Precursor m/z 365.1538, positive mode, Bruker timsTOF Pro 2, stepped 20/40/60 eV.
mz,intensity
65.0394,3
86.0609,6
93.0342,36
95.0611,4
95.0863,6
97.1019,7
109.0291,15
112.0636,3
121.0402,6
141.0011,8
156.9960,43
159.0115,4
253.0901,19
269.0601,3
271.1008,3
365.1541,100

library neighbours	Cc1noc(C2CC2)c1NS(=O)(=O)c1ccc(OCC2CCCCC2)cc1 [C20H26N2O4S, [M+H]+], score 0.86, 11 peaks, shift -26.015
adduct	[M+H]+
candidate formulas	C17H22FN4O2P (+0.2 ppm), C15H22F6O3 (-2.2 ppm), C18H24N2O4S (+2.3 ppm), C10H20F4N6O4 (-4.6 ppm), C14H17F5N6 (+8.3 ppm); 89 CHNOPSFCl formulas within 10 ppm
formula	C18H24N2O4S
smiles	Cc1noc(NS(=O)(=O)c2ccc(OCC3CCCCC3)cc2)c1C
